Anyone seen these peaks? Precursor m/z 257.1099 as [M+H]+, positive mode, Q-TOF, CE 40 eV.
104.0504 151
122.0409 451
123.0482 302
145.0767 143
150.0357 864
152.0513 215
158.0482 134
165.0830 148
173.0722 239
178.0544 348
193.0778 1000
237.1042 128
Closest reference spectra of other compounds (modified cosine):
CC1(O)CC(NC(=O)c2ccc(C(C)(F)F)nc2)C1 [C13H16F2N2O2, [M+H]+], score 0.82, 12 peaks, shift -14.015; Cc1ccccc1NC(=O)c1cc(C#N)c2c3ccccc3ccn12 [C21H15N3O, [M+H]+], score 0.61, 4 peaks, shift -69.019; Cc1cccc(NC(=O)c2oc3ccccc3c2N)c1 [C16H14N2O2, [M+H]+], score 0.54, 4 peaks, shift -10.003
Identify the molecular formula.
C12H14F2N2O2
Candidate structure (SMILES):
O=C(NC1CC(O)C1)c1ccc(C(C)(F)F)nc1
